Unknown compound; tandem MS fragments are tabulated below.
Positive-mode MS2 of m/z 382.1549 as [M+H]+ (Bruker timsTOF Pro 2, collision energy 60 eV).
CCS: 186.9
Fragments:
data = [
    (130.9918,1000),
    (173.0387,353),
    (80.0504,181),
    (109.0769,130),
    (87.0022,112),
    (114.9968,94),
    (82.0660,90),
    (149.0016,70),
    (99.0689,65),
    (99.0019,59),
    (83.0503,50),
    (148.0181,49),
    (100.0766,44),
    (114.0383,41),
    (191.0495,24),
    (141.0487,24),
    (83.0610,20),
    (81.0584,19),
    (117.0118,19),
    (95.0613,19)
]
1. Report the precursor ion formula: C16H24N5O4S+
2. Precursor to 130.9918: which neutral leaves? C13H21N3O2
3. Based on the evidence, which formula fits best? C16H23N5O4S
4. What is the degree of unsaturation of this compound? 8
5. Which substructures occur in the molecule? sulfonamide; imidazole
6. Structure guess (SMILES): CC(C)n1cnc(S(=O)(=O)NCC2CCC(c3nc(C4CC4)no3)O2)c1
